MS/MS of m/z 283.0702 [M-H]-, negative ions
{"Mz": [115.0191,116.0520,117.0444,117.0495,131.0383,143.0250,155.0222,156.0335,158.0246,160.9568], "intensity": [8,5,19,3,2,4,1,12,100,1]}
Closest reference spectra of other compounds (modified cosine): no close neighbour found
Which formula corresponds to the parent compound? C13H11F3N2O2
Putative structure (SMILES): Cc1coc(-c2cccc(NC(=O)CC(F)(F)F)c2)n1
Instrument: Bruker timsTOF Pro 2
Which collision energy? 60 eV
Collision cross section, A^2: 163.2
